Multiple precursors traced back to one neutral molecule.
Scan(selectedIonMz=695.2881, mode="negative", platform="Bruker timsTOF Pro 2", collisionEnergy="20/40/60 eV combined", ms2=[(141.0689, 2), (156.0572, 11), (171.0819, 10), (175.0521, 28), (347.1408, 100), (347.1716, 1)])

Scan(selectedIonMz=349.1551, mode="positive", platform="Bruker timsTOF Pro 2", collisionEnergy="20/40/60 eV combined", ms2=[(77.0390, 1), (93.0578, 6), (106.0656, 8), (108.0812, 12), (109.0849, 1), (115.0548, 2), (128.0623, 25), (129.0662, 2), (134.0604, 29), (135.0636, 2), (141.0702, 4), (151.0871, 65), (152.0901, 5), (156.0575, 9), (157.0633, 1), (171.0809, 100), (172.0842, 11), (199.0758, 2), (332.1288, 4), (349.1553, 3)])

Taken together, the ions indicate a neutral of 348.1477 from 695.2881 as [2M-H]-; 348.1478 from 349.1551 as [M+H]+.
- Formula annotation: C21H20N2O3
- Top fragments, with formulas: from the [M+H]+ precursor, 171.0809 C12H11O+, 151.0871 C8H11N2O+, 134.0604 C8H8NO+, 128.0623 C10H8+, 108.0812 C7H10N+
- Connectivity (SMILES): COc1ccc2cccc(CC(=O)Nc3ccc(C(N)=O)c(C)c3)c2c1
